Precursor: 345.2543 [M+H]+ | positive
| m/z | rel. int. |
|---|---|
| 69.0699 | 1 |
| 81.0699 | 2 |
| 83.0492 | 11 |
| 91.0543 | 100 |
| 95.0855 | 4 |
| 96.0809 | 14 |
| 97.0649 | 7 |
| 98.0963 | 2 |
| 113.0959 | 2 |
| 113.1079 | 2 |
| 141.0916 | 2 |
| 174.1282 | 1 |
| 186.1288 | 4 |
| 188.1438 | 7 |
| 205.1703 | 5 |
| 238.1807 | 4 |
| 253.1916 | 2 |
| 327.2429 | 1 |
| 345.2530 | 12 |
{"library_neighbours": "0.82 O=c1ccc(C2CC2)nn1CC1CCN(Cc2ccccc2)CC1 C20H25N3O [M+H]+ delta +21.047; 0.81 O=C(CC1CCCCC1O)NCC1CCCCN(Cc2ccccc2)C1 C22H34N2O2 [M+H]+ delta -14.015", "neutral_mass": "344.2464", "formula": "C21H32N2O2", "fragments": "188.1438 C13H18N+; 97.0649 C6H9O+; 96.0809 C6H10N+; 91.0543 C7H7+; 83.0492 C5H7O+", "groups": "amide, tertiary amine, benzene ring, pyrrolidine", "smiles": "CC(C(=O)NCC1CC(C)N(Cc2ccccc2)C1)C1CCOCC1", "instrument": "Bruker timsTOF Pro 2", "collision_energy": "40 eV", "ccs": "185.0"}
